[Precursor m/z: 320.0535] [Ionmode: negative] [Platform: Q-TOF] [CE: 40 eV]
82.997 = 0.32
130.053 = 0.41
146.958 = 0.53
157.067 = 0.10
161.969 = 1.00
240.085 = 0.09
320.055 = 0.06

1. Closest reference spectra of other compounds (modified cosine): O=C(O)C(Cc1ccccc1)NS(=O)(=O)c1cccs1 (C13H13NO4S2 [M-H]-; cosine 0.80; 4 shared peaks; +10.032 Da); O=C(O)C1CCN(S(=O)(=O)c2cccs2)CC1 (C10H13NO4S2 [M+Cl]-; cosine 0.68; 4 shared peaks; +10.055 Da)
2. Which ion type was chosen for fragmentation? [M-H]-
3. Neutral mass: 321.0606
4. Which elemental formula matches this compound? C14H15N3O2S2
5. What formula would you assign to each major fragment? 161.969 C4H4NO2S2-, 146.958 C4H3O2S2-, 130.053 C8H6N2-, 82.997 C4H3S-
6. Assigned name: N-[2-(1-methyl-1H-indazol-3-yl)ethyl]thiophene-2-sulfonamide
7. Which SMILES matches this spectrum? Cn1nc(CCNS(=O)(=O)c2cccs2)c2ccccc21
